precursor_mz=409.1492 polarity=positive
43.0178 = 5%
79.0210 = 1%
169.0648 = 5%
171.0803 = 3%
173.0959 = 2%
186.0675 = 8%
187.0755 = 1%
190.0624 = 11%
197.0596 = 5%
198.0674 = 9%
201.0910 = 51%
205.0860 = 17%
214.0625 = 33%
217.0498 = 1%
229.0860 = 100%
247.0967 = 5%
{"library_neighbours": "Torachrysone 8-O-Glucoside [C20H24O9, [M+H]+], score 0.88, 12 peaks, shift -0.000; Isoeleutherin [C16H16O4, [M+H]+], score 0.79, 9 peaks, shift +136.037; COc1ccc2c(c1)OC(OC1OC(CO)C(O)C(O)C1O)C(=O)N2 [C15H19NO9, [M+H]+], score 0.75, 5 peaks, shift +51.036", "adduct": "[M+H]+", "neutral_mass": "408.1420", "formula": "C20H24O9", "rdbe": "9", "smiles": "COc1cc(OC2OC(CO)C(O)C(O)C2O)cc2cc(C)c(C(C)=O)c(O)c12", "name": "Tinnevellin glucoside", "instrument": "Orbitrap ID-X", "collision_energy": "NCE 60"}
